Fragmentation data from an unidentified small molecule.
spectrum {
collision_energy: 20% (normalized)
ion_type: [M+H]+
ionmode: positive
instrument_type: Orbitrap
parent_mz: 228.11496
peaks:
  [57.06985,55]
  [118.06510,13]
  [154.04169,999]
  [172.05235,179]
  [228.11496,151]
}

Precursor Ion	C12H19ClNO+
Neutral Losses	C4H8 (butene) to 172.05235
Formula	C12H18ClNO
Groups	alcohol, secondary amine, benzene ring, aryl chloride
Name	2-(tert-butylamino)-1-(2-chlorophenyl)ethanol
Smiles	CC(C)(C)NCC(O)c1ccccc1Cl
